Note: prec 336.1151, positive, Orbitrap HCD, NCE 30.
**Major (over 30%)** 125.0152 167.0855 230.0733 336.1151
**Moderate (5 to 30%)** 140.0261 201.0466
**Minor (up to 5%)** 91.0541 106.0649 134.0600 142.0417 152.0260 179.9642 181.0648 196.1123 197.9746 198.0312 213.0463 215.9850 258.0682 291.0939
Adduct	[M+H]+
Formula	C21H18ClNO
Fragments	230.0733 C14H13ClN+; 167.0855 C13H11+; 125.0152 C7H6Cl+
Smiles	O=C(NCc1ccccc1Cl)C(c1ccccc1)c1ccccc1
